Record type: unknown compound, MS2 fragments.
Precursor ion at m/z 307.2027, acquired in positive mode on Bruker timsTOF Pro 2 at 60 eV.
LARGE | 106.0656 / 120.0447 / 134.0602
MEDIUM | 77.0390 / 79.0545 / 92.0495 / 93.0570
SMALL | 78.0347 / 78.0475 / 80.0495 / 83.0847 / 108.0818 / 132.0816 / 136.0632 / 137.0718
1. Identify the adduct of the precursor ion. [M+H]+
2. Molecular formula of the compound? C17H26N2O3
3. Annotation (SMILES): CN(c1ccc(C(=O)NC(CO)CO)cc1)C1CCCCC1
4. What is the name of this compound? 4-[cyclohexyl(methyl)amino]-N-(1,3-dihydroxypropan-2-yl)benzamide
